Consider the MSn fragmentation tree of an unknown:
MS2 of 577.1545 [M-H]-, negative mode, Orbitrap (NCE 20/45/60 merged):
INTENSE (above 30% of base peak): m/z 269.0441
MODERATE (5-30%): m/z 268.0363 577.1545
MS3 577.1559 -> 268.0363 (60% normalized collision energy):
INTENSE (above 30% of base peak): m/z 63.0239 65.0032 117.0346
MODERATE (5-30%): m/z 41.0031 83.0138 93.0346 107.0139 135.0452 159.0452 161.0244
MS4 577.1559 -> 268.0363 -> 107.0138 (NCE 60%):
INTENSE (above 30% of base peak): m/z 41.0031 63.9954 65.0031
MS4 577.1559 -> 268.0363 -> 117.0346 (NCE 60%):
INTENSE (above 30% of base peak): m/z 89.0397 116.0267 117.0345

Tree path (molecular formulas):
C27H29O14- -(C12H21O9)-> C15H8O5- -(C9H5O3)-> C6H3O2-
C27H29O14- -(C12H21O9)-> C15H8O5- -(C7H3O4)-> C8H5O-
FORMULA	C27H30O14
CLASS	Flavonoids / Flavonoid glycosides
SMILES	CC1OC(Oc2ccc(-c3cc(=O)c4c(O)cc(OC5OC(CO)C(O)C(O)C5O)cc4o3)cc2)C(O)C(O)C1O
